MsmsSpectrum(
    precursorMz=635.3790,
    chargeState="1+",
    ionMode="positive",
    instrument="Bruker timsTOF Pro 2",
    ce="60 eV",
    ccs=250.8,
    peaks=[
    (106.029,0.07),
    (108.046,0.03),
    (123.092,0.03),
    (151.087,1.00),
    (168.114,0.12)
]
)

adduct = [2M+Na]+
formula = C17H26N2O3
rdbe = 6
smiles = Cc1cccc(C)c1OCCNC(=O)NC1CCOC(C)C1
